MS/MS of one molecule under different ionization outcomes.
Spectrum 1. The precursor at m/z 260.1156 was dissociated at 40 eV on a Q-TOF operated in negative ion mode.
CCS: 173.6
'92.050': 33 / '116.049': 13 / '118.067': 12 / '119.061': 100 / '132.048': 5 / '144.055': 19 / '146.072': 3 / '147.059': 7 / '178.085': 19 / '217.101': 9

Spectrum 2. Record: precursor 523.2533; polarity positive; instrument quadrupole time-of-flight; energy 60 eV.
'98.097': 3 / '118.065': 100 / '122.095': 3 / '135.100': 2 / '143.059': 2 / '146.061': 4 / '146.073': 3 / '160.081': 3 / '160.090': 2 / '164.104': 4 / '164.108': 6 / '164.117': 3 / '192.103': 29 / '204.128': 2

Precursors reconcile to 261.1229 from 260.1156 as [M-H]-; 261.1230 from 523.2533 as [2M+H]+.
FORMULA	C12H15N5O2
FRAGMENTS	from the [M-H]- precursor, 132.048 C8H6NO-, 118.067 C8H8N-, 92.050 C6H6N-
SMILES	CCOCC(=O)Nc1ccc(Cc2nnn[nH]2)cc1
